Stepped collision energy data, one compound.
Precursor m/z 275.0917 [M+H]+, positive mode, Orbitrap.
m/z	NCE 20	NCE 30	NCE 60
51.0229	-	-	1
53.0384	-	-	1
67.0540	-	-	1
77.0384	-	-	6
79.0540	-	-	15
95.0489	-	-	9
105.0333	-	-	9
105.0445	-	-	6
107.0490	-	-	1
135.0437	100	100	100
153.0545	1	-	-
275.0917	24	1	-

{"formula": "C15H14O5", "class": "Phenylpropanoids and polyketides / Kavalactones", "smiles": "COc1cc(CCc2ccc3c(c2)OCO3)oc(=O)c1", "name": "6-[2-(1,3-benzodioxol-5-yl)ethyl]-4-methoxypyran-2-one"}
